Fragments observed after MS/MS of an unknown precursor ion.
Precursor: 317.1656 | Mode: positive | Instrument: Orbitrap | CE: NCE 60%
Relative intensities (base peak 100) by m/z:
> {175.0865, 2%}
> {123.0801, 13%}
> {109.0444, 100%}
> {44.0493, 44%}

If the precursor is [M+H]+, then M = 317.1656 - 1.0073 = 316.1583 Da.
Formula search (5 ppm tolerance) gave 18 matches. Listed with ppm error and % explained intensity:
C18H21FN2O2 -1.2 ppm, 100%
C13H22ClFN6 +1.5 ppm, 92%
C11H21FN8S -3.4 ppm, 91%
C11H18F2N8O +3.7 ppm, 100%
C15H22F2N2O3 -4.8 ppm, 99%
In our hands C18H21FN2O2 and C11H18F2N8O covered the product ions equally; we went with C18H21FN2O2 (-1.2 ppm, RDBE 9).
Fragment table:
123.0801 C8H11O+, loss of C10H11FN2O
109.0444 C7H6F+, loss of C11H16N2O2; fluorobenzyl
44.0493 C2H6N+, loss of C16H16FNO2
Explained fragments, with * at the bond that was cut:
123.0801 *Oc1cc(C)cc(C)c1
109.0444 *Cc1ccc(F)cc1
ID: Cc1cc(C)cc(OCCNC(=O)NCc2ccc(F)cc2)c1  FORMULA: C18H21FN2O2
